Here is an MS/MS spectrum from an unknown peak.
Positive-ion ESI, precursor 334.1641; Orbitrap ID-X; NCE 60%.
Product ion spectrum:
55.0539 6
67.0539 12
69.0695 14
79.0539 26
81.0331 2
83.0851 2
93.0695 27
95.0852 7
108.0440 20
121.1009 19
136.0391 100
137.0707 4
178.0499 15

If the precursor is [M+H]+, then M = 334.1641 - 1.0073 = 333.1568 Da.
Only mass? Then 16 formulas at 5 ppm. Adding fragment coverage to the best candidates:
C12H24N5O4P +0.7 ppm, 94%
C16H25F2NO2S -1.7 ppm, 99%
C11H20FN7O4 +2.2 ppm, 94%
C18H23NO5 -2.4 ppm, 99%
Result: C18H23NO5 (-2.4 ppm, RDBE 8). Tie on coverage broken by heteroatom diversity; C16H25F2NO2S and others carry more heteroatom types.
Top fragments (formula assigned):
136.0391 C7H6NO2+, loss of C11H18O3
121.1009 C9H13+, loss of C9H11NO5
108.0440 C6H6NO+, loss of C12H18O4
93.0695 C7H9+, loss of C11H15NO5
79.0539 C6H7+, loss of C12H17NO5
Substructures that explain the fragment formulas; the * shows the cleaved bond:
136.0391 *Nc1ccc(*)cc1C(=O)O
Conclusion: 5-(acetyloxy)-2-[(3-cyclohexylpropanoyl)amino]benzoic acid, C18H23NO5, CC(=O)Oc1ccc(NC(=O)CCC2CCCCC2)c(C(=O)O)c1.
